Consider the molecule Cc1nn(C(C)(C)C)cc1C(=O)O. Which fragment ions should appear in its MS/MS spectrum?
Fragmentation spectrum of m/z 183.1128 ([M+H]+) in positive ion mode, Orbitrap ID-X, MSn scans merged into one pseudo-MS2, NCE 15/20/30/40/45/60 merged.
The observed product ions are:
major (30-100%): 83.060 [C4H7N2+] 127.050 [C5H7N2O2+]
moderate (5-30%): 42.034 56.049 57.070 [C4H9+] 109.040 [C5H5N2O+] 183.113 [C9H15N2O2+]
